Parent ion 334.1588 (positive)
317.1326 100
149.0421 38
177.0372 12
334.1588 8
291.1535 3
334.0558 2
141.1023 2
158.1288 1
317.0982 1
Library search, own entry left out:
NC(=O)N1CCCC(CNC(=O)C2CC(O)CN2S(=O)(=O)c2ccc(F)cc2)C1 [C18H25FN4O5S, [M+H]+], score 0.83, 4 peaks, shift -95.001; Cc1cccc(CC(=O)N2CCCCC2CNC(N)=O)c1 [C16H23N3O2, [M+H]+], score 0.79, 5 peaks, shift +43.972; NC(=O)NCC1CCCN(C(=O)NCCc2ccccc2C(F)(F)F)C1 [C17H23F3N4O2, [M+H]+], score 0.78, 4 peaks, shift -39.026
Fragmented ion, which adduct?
[M+H]+
So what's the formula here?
C17H23N3O2S
Unsaturation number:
8
Structure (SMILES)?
NC(=O)NCC1CCCN(C(=O)C2CCSc3ccccc32)C1
Which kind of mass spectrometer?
Orbitrap ID-X
Which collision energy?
NCE 15
